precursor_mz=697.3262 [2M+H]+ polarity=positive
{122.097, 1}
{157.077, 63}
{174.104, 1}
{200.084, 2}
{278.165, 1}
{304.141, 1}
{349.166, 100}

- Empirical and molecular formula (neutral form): C20H20N4O2
- Which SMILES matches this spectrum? c1cc(CC)cc(NC(=O)C(=O)NCc2cccc(-n3cccn3)c2)c1
- Which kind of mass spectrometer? Bruker timsTOF Pro 2
- Collision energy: stepped 20/40/60 eV
- CCS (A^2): 249.4
